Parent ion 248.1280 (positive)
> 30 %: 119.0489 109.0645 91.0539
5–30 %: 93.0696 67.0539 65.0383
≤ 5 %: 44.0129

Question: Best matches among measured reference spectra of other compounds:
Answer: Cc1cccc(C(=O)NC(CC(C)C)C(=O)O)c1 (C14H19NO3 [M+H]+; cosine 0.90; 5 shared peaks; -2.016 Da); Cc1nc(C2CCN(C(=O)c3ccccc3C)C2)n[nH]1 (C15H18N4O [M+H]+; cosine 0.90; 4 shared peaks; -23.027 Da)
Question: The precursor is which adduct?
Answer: [M+H]+
Question: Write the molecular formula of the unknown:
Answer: C14H17NO3
Question: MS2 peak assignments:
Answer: 119.0489 C8H7O+, 91.0539 C7H7+, 67.0539 C5H7+
Question: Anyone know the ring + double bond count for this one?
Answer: 7
Question: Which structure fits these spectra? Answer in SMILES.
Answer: O=C(NC1CCC(C(=O)O)C1)c1cccc(C)c1
Question: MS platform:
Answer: Orbitrap ID-X
Question: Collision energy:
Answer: NCE 60%
